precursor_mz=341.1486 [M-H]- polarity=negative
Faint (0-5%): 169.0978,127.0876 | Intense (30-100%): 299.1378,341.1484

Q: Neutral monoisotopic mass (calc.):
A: 342.1555
Q: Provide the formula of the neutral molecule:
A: C17H21F3N2O2
Q: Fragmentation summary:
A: 299.1378 C15H18F3N2O-, 169.0978 C8H13N2O2-
Q: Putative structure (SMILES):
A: Cc1cc(C(F)(F)F)ccc1CNC(=O)C1CCCN(C(C)=O)C1
Q: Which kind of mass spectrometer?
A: Bruker timsTOF Pro 2
Q: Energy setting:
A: 20 eV
Q: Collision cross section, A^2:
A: 183.0
